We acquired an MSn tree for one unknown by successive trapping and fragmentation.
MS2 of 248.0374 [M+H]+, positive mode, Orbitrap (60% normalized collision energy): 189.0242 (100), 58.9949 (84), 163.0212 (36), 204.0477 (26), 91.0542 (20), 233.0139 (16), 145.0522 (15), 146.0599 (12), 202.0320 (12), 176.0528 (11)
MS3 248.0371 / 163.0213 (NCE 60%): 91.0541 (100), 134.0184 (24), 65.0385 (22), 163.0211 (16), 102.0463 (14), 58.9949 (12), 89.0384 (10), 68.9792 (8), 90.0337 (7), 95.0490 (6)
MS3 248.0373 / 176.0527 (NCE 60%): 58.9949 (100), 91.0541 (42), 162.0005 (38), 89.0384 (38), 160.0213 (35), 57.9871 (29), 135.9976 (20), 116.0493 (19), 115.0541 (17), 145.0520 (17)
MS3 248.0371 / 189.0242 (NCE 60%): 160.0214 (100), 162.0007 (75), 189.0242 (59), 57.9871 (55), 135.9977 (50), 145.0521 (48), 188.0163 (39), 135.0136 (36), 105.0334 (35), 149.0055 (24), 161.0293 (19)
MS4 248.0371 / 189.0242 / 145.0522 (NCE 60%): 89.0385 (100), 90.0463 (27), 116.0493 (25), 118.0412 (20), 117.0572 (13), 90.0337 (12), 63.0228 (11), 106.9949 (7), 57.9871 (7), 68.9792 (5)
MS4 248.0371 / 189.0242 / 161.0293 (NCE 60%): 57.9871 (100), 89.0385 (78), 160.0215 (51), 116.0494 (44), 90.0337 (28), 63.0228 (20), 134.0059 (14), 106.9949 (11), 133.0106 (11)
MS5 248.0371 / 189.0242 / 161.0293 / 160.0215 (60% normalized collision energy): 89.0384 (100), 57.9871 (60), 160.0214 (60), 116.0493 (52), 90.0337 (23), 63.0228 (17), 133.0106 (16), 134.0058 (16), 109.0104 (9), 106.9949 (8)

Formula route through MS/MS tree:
C12H10NO3S+, minus C2O3 gives C10H10NS+
C12H10NO3S+, minus C2H3O2 gives C10H7NOS+, minus CS gives C9H7NO+
C12H10NO3S+, minus C2H3O2 gives C10H7NOS+, minus CO gives C9H7NS+, minus H gives C9H6NS+
Formula: C12H9NO3S
Smiles: O=C(O)c1cnc(-c2ccc3c(c2)CCO3)s1
